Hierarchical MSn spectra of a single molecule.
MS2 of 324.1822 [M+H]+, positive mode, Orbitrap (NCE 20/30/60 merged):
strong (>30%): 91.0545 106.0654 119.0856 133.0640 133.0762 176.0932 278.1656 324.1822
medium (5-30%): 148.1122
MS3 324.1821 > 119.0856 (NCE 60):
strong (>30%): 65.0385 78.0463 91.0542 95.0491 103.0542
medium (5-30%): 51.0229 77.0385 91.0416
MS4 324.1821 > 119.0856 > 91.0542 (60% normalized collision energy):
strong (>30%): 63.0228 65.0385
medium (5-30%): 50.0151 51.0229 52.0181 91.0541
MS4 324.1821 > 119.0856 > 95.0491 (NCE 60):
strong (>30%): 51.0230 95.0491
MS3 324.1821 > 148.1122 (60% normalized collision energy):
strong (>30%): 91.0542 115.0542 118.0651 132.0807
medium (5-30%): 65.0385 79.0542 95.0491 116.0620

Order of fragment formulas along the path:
C18H22N5O+ -(C9H11N5O)-> C9H11+ -(C2H4)-> C7H7+
C18H22N5O+ -(C8H8N4O)-> C10H14N+
Which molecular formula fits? C18H21N5O. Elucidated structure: Cc1ccc(-n2nnnc2NCC(O)c2cc(C)cc(C)c2)cc1.
